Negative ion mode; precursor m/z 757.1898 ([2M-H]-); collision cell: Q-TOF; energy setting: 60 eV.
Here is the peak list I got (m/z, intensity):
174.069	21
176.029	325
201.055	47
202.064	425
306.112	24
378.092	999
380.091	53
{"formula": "C20H17N3O3S", "precursor_ion": "C40H33N6O6S2-", "fragments": "378.092 C20H16N3O3S-, 176.029 C8H6N3S-", "groups": "phenol, thioether, benzene ring", "smiles": "CCc1cc2c(CSc3nncn3-c3ccccc3)cc(=O)oc2cc1O", "name": "6-ethyl-7-hydroxy-4-{[(4-phenyl-4H-1,2,4-triazol-3-yl)sulfanyl]methyl}-2H-chromen-2-one"}
